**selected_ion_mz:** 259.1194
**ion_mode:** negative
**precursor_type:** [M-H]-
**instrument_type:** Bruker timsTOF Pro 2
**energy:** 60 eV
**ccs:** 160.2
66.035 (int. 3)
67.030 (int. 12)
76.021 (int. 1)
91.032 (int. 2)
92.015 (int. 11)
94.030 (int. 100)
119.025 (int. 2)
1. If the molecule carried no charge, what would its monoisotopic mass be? 260.1273
2. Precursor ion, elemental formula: C13H15N4O2-
3. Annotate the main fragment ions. 94.030 C5H4NO-; 92.015 C5H2NO-; 67.030 C3H3N2-; 66.035 C4H4N-
4. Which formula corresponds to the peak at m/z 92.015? C5H2NO-
5. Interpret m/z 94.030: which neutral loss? C8H11N3O
6. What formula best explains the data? C13H16N4O2
7. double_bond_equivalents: 8
8. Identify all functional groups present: amide; pyridine; pyrazole
9. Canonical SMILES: CC(CNC(=O)c1cccnc1O)Cn1cccn1
